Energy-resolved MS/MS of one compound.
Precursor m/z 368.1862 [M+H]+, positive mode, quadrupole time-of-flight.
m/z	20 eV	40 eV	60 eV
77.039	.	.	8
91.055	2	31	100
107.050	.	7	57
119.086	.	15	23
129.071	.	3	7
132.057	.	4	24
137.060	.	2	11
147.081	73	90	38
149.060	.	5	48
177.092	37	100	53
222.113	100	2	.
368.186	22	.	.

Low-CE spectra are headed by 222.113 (C12H16NO3+); high-CE spectra are headed by 91.055 (C7H7+).
- Elemental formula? C22H25NO4
- SMILES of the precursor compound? CC(C)(C(=O)NC1CCCOc2ccccc21)c1ccc2c(c1)OCCO2
